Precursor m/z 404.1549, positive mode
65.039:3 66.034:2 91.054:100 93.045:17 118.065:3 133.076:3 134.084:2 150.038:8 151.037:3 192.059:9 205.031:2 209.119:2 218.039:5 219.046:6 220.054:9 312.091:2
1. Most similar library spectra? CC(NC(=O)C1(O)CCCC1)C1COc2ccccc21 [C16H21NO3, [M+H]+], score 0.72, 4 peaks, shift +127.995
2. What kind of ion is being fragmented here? [M+H]+
3. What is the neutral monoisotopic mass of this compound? 403.1467
4. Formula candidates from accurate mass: C22H21N5OS (+2.3 ppm), C11H21ClF3N9O2 (+4.3 ppm), C16H21ClF3N7 (-5.7 ppm), C19H27F2NO2S2 (+6.2 ppm), C14H20F3N9S (-9.5 ppm); 122 CHNOPSFCl formulas within 10 ppm
5. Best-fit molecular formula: C22H21N5OS
6. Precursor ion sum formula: C22H22N5OS+
7. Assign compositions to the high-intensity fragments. 220.054 C10H10N3OS+, 219.046 C10H9N3OS+, 192.059 C9H10N3S+, 93.045 C5H5N2+, 91.054 C7H7+
8. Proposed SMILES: Cc1cnc(C(=O)Nc2nc(-c3cc(C)n(Cc4ccccc4)c3C)cs2)cn1
9. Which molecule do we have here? N-[4-(1-benzyl-2,5-dimethyl-1H-pyrrol-3-yl)-1,3-thiazol-2-yl]-5-methylpyrazine-2-carboxamide
10. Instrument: Bruker timsTOF Pro 2
11. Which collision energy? 60 eV
12. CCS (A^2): 205.6
